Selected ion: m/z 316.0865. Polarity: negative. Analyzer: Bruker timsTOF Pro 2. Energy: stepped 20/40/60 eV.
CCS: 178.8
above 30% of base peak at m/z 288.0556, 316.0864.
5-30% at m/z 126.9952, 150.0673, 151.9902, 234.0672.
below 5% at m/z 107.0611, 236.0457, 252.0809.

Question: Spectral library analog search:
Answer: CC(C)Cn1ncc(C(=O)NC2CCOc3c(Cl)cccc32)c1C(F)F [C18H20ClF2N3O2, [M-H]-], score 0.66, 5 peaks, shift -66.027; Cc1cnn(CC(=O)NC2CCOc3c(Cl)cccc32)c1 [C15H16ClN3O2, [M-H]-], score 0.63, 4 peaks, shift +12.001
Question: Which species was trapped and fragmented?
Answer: [M-H]-
Question: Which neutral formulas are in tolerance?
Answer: C9H16ClN9S (0.0 ppm), C16H16ClN3O2 (+2.1 ppm), C14H15N5O2S (-2.7 ppm), C13H16FNO7 (+8.5 ppm), C9H21ClN3O5P (+9.6 ppm); 56 CHNOPSFCl formulas within 10 ppm
Question: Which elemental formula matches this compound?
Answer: C16H16ClN3O2
Question: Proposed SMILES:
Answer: CNc1cc(C(=O)NC2CCOc3c(Cl)cccc32)ccn1
